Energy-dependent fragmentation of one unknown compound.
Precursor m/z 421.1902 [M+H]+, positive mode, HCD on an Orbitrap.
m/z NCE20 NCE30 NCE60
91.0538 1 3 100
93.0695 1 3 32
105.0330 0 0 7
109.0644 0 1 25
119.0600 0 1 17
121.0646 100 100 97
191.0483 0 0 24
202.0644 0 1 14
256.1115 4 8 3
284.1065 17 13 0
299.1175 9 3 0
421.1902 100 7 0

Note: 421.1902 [C20H29N4O4S+] is the top peak at low CE, replaced by 91.0538 [C7H7+] once the energy is high.
1. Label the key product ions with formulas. 284.1065 C12H18N3O3S+; 202.0644 C7H12N3O2S+; 191.0483 C6H11N2O3S+; 121.0646 C8H9O+; 119.0600 C7H7N2+; 109.0644 C7H9O+; 93.0695 C7H9+; 91.0538 C7H7+
2. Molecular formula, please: C20H28N4O4S
3. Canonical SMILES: COc1ccccc1CNC(=O)C1CCN(S(=O)(=O)c2cn(C(C)C)cn2)CC1
4. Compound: N-[(2-METHOXYPHENYL)METHYL]-1-{[1-(PROPAN-2-YL)-1H-IMIDAZOL-4-YL]SULFONYL}PIPERIDINE-4-CARBOXAMIDE
